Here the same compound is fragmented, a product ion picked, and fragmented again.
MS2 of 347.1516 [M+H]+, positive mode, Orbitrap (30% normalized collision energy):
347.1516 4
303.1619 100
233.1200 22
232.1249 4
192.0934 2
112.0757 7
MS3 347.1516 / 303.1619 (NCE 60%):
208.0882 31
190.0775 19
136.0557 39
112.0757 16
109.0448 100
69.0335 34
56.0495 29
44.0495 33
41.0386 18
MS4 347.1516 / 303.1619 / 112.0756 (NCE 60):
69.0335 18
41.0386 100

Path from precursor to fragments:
C17H20FN4O3+, minus CO2 gives C16H20FN4O+, minus C10H10FN3 gives C6H10NO+
Q: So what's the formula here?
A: C17H19FN4O3
Q: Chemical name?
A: 3-{3-[(2-fluorophenyl)methyl]-5H,6H,7H,8H-[1,2,4]triazolo[4,3-a]pyrazin-7-yl}-2,2-dimethyl-3-oxopropanoic acid
Q: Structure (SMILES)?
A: CC(C)(C(=O)O)C(=O)N1CCn2c(Cc3ccccc3F)nnc2C1
